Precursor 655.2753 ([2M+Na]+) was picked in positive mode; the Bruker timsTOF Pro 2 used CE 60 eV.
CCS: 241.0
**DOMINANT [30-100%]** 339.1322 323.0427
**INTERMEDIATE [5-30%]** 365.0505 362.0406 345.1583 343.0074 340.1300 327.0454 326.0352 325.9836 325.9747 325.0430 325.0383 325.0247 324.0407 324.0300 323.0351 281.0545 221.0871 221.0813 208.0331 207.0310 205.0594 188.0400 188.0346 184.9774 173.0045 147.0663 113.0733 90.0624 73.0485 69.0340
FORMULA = C17H20N2O4
FRAGMENTS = 339.1322 C17H20N2NaO4+, 188.0346 C10H6NO3+, 69.0340 C4H5O+
SMILES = CN1C(=O)c2ccc(C(=O)NCC3CCCCC3O)cc2C1=O
